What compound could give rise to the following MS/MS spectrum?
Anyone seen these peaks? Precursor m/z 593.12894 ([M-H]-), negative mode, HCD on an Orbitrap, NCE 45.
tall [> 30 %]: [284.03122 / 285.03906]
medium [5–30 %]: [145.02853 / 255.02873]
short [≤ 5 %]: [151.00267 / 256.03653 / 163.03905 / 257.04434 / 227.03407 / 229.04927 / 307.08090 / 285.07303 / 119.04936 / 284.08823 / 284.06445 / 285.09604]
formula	C30H26O13
smiles	O=C(C=Cc1ccc(O)cc1)OCC1OC(Oc2c(-c3ccc(O)cc3)oc3cc(O)cc(O)c3c2=O)C(O)C(O)C1O
name	Tiliroside
reported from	Quercus ilex, Phlomoides spectabilis, Pteridium aquilinum, Platanus orientalis and 42 more
